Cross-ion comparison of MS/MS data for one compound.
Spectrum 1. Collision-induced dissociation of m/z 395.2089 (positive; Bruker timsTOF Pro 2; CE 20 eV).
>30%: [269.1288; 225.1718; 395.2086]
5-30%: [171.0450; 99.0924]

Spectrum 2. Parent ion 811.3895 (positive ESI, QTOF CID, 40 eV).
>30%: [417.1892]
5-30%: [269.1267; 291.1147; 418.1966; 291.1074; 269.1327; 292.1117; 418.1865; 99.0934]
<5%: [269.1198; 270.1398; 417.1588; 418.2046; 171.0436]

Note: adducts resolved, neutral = 394.2016 from 395.2089 as [M+H]+; 394.2001 from 811.3895 as [2M+Na]+.
- Proposed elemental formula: C22H26N4O3
- Fragmentation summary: from the [2M+Na]+ precursor, 417.1892 C22H26N4NaO3+; 99.0934 C5H11N2+
- Top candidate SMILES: CC(C)(C)c1nc(CN2CCN(C(=O)c3cc4ccccc4cc3O)CC2)no1
